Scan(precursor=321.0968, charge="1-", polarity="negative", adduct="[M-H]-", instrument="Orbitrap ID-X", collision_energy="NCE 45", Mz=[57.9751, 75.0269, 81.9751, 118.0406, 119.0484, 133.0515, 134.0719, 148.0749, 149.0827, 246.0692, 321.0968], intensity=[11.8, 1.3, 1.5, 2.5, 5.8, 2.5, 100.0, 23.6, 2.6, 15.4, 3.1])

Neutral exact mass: 322.1034
Deduce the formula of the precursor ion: C13H17N6S2-
Major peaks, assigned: 246.0692 C10H10N6S-
m/z 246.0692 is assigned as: C10H10N6S-
Lost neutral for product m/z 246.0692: C3H7S
Proposed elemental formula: C13H18N6S2
Compute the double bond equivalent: 8
Structural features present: thioether; pyrazole
Any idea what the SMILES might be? CCCSCc1nnc2sc(-c3cc(C(C)C)[nH]n3)nn12
